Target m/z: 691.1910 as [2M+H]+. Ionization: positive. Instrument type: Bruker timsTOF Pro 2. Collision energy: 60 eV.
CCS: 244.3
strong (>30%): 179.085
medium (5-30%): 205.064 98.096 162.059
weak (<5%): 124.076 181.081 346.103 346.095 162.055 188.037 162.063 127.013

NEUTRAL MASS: 345.0914
FORMULA: C14H20ClN3O3S
PRECURSOR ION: C28H41Cl2N6O6S2+
FRAGMENTS: 205.064 C7H13N2O3S+; 162.059 C6H12NO2S+; 98.096 C6H12N+
SMILES: C1(CS(N)(=O)=O)CCN(C(=O)NCc2cccc(Cl)c2)CC1
